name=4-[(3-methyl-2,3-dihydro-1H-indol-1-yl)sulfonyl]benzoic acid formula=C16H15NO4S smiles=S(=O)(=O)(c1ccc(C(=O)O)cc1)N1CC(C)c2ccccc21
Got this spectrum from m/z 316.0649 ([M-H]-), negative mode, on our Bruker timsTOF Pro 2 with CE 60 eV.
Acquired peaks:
[76.0327, 1000]
[130.0667, 384]
[132.0821, 298]
[139.9934, 166]
